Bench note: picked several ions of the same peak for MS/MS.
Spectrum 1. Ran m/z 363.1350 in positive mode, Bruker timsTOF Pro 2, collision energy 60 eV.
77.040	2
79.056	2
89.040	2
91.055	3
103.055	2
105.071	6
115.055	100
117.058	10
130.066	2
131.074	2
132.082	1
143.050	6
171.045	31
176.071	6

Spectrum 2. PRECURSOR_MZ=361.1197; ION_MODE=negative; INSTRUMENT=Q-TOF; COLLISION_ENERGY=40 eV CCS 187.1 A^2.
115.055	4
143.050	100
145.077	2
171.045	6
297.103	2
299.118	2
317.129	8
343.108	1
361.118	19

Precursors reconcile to 362.1277 from 363.1350 as [M+H]+; 362.1270 from 361.1197 as [M-H]-.
1. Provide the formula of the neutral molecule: C21H18N2O4
2. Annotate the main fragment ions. from the [M+H]+ precursor, 176.071 C10H10NO2+; 171.045 C11H7O2+; 143.050 C10H7O+; 117.058 C8H7N+; 115.055 C9H7+
3. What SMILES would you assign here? c1cccc2cc(O)c(C(=O)NCc3cccc(N4CCOC4=O)c3)cc12
